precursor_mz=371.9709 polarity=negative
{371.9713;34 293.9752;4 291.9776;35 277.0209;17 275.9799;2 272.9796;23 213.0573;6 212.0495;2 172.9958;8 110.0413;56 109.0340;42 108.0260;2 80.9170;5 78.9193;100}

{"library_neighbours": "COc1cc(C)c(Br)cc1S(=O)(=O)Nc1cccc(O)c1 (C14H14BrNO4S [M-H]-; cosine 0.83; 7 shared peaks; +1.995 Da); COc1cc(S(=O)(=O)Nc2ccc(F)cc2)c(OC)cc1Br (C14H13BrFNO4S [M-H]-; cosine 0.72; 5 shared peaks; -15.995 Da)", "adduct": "[M-H]-", "formula": "C14H13BrFNO3S", "diagnostic_ions": "78.9193 = bromide", "smiles": "COc1cc(C)c(Br)cc1S(=O)(=O)Nc1ccc(F)cc1", "instrument": "Bruker timsTOF Pro 2", "collision_energy": "40 eV", "ccs": "170.7"}
